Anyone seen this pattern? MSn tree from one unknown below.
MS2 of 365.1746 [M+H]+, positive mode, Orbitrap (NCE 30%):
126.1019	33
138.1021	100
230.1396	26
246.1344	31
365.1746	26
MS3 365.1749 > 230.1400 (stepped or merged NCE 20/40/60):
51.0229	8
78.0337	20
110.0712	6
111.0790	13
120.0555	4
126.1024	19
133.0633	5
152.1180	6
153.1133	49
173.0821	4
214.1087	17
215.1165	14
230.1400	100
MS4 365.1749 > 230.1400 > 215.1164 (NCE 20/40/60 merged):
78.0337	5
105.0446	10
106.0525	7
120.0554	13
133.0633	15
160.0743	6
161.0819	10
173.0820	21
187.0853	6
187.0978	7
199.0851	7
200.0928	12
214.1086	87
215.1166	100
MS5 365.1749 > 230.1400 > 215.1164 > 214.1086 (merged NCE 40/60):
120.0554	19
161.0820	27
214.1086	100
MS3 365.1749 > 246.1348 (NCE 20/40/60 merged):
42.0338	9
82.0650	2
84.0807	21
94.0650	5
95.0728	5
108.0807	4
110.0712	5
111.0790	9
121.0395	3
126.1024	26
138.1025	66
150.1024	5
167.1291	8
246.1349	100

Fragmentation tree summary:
C16H25N6O2S+ -(C4H9NO2S)-> C12H16N5+ -(CH3)-> C11H13N5+ -(H)-> C11H12N5+
{"formula": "C16H24N6O2S", "smiles": "CC(C)c1nnc(CNc2ccc(S(=O)(=O)N3CCCC3)cn2)n1C"}
